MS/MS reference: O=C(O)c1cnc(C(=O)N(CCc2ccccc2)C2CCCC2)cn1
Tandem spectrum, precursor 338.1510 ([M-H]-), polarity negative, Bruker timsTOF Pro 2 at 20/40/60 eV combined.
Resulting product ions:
strong (>30%): 294.162 [C18H20N3O-]
medium (5-30%): 169.077 190.099 [C10H12N3O-] 338.152 [C19H20N3O3-]
weak (<5%): 79.031 [C4H3N2-] 120.020 [C5H2N3O-] 121.028 163.088 214.124 [C14H16NO-] 225.091
